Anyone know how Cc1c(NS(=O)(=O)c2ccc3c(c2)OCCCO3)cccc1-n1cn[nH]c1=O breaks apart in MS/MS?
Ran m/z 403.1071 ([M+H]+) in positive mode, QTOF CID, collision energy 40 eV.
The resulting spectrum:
- 91.055	12 C7H7+
- 105.058	15 C7H7N+
- 106.066	32 C7H8N+
- 107.013	38 C6H3O2+
- 143.060	11
- 146.072	16 C8H8N3+
- 149.060	100 C9H9O2+
- 150.067	61
- 159.056	79 C9H7N2O+
- 165.054	16
- 177.066	15
- 189.078	28 C9H9N4O+
- 190.084	14
- 197.027	19 C9H9O3S+
- 213.023	13
- 252.101	11
